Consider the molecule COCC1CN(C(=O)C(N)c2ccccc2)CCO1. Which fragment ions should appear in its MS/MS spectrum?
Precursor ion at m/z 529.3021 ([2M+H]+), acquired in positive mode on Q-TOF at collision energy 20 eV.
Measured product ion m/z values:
mz 265.1556 int 100
mz 220.1335 int 11
mz 248.1283 int 10
